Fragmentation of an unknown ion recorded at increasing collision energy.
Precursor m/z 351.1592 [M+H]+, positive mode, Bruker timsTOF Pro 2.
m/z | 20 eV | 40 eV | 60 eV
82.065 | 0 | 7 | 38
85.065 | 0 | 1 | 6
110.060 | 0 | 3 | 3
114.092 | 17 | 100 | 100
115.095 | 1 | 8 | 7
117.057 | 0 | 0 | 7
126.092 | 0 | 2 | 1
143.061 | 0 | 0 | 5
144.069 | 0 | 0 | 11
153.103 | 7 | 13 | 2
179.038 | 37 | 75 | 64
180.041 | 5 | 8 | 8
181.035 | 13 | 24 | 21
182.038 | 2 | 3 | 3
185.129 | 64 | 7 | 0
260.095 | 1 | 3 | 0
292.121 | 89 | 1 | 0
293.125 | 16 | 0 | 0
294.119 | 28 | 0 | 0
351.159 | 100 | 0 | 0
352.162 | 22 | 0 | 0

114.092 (C6H12NO+) becomes the base peak at high energy, while 351.159 (C17H24ClN4O2+) holds that role at low energy.
Q: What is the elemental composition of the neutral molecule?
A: C17H23ClN4O2
Q: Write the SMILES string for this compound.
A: CNC(=O)C1(COC)CCCN1Cc1nc2ccc(Cl)cc2n1C
